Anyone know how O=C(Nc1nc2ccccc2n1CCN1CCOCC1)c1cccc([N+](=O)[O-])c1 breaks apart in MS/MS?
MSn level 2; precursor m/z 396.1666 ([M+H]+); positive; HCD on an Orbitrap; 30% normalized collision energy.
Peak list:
114.0909 999 C6H12NO+
309.0985 80 C16H13N4O3+
